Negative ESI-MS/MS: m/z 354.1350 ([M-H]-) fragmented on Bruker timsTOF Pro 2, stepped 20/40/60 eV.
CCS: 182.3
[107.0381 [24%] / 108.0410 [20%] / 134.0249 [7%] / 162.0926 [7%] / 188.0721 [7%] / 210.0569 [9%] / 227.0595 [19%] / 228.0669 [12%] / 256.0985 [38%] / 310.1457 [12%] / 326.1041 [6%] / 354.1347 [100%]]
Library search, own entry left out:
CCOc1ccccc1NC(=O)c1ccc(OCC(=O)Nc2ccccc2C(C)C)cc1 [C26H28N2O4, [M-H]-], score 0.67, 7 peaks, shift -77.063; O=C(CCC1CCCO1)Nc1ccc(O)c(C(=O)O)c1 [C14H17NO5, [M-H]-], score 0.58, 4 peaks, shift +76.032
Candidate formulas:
C20H21NO5 (+0.9 ppm), C18H20F3NO3 (+7.7 ppm), C16H22F5NS (+8.3 ppm), C8H18F5N7O3 (+8.9 ppm); 64 CHNOPSFCl formulas within 10 ppm
Which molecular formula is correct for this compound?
C20H21NO5
Major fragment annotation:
310.1457 C19H20NO3-; 256.0985 C15H14NO3-; 228.0669 C13H10NO3-; 227.0595 C13H9NO3-; 210.0569 C13H8NO2-; 188.0721 C11H10NO2-; 134.0249 C7H4NO2-; 107.0381 C6H5NO-
From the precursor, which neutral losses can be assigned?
CO2 (carbon dioxide) to 310.1457
Output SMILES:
CCOc1ccccc1Oc1ccccc1C(=O)N1CCC(C(=O)O)C1
